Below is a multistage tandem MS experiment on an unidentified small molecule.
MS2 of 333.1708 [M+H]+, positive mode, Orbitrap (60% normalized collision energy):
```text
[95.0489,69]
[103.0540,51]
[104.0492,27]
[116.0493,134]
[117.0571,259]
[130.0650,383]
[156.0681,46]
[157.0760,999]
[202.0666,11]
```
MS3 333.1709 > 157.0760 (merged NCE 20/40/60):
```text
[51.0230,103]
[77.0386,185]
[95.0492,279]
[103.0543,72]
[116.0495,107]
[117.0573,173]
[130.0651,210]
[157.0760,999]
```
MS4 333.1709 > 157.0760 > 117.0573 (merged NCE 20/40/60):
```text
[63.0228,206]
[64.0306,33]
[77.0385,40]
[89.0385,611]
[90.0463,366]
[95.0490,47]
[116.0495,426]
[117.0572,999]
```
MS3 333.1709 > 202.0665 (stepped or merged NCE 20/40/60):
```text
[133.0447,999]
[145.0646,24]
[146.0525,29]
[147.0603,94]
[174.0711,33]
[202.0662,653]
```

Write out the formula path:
C20H21N4O+ -(C10H12N2O)-> C10H9N2+ -(C2H2N)-> C8H7N+
{"formula": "C20H20N4O", "smiles": "O=C1CCCc2cc(NCc3ccn(-c4ccccc4)n3)ccc2N1"}
